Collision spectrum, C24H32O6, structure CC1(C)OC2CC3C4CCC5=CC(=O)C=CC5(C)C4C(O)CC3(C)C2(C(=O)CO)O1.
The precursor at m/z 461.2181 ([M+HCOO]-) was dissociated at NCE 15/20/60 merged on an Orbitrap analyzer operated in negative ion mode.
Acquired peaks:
BEGIN PEAKS
461.217(100)
357.169(17)
347.117(32)
339.159(7)
302.046(3)
265.029(13)
262.064(50)
254.037(5)
44.998(79)
END PEAKS
